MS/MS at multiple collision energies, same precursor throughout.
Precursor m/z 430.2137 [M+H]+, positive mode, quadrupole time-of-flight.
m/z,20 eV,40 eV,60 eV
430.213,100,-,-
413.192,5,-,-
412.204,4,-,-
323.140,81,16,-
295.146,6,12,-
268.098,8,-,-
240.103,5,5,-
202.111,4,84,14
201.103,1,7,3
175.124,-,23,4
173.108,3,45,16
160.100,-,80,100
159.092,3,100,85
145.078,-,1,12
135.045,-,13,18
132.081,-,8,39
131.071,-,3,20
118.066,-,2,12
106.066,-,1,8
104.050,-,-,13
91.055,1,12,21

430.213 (C26H28N3O3+) is most intense at low collision energy but is overtaken by 160.100 (C10H12N2+) at high collision energy.
Question: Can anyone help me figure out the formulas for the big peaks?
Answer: 323.140 C19H19N2O3+, 295.146 C18H19N2O2+, 202.111 C12H14N2O+, 175.124 C11H15N2+, 173.108 C11H13N2+, 160.100 C10H12N2+, 159.092 C10H11N2+, 145.078 C9H9N2+
Question: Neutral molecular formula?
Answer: C26H27N3O3
Question: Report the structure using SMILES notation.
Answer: O=C(NCc1ccccc1)c1ccccc1OCC(=O)N1CCN(c2ccccc2)CC1
